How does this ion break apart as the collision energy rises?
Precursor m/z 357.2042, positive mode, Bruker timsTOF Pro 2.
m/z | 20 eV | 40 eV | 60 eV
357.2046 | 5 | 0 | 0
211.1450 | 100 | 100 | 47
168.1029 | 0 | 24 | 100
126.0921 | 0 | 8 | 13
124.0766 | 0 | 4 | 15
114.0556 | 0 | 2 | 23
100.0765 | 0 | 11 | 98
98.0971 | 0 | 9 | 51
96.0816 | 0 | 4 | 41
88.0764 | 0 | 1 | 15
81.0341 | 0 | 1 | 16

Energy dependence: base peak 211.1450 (C11H19N2O2+) at low CE -> 168.1029 (C9H14NO2+) at high CE.
1. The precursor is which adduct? [M+H]+
2. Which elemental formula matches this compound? C18H24N6O2
3. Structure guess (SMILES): O=C(C1CCCN(Cc2nnnn2-c2ccccc2)C1)N1CCOCC1
